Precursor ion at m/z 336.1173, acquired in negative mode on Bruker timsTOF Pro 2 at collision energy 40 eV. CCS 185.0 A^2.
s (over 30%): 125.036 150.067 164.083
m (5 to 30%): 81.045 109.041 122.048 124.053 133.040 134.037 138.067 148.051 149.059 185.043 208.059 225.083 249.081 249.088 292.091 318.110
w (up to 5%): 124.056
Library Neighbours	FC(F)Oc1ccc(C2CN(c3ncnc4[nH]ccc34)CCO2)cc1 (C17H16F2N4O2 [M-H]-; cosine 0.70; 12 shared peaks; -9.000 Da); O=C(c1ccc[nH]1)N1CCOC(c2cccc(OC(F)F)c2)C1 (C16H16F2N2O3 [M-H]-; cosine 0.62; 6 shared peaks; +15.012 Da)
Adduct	[M-H]-
Formula	C16H17F2N3O3
Fragments	185.043 C9H7F2O2-; 164.083 C8H10N3O-; 150.067 C7H8N3O-; 148.051 C7H6N3O-; 138.067 C6H8N3O-
Smiles	Cc1nc(O)cc(N2CCOC(c3ccc(OC(F)F)cc3)C2)n1
